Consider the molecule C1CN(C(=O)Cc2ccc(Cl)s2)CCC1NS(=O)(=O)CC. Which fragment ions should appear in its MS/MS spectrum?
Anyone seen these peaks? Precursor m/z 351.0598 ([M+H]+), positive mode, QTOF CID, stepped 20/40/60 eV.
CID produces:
82.0660: 0.03
84.0816: 0.72
110.0609: 0.05
130.9722: 1.00
158.9669: 0.03
171.9988: 0.08
187.9940: 0.03
193.1012: 0.17
199.9938: 0.10
219.0809: 0.03
242.0407: 0.61
351.0607: 0.86
